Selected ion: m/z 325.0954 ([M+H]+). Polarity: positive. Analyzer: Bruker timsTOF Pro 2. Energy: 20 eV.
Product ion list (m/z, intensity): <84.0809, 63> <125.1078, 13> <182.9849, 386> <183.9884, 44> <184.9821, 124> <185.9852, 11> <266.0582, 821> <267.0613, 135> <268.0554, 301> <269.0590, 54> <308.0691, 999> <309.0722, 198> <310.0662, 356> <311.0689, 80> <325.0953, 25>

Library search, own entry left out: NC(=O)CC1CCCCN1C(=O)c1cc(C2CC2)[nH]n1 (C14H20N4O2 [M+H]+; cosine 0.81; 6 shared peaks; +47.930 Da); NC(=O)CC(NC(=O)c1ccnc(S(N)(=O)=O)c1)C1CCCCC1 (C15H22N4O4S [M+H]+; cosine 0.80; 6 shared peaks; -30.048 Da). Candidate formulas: C15H17ClN2O4 (+1.4 ppm), C16H12F4N2O (-1.4 ppm), C21H12N2O2 (-5.4 ppm), C16H12N4O4 (+7.0 ppm); 72 CHNOPSFCl formulas within 10 ppm. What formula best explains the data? C15H17ClN2O4. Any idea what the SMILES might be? NC(=O)CC1CCCCN1C(=O)c1cc(Cl)c2c(c1)OCO2. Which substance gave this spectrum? 2-[1-(7-chloro-1,3-dioxaindane-5-carbonyl)piperidin-2-yl]acetamide.
